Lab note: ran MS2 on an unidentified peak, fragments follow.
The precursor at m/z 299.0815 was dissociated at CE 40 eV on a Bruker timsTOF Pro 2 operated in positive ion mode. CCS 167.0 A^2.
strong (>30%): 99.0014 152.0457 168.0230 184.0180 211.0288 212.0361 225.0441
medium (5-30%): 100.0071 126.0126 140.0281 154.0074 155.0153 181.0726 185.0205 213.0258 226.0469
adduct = [M+H]+
neutral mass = 298.0736
precursor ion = C11H15N4O4S+
fragments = 225.0441 C8H9N4O2S+; 211.0288 C7H7N4O2S+; 181.0726 C7H9N4O2+
neutral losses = C3H6O2 (C3H6O2 (methyl acetate or propionic acid)) to 225.0441; C4H8O2 (C4H8O2) to 211.0288
formula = C11H14N4O4S
rdbe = 7
groups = ester; thioether; imidazole; pyrimidine
smiles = CCOC(=O)CSc1nc2c([nH]1)c(=O)n(C)c(=O)n2C
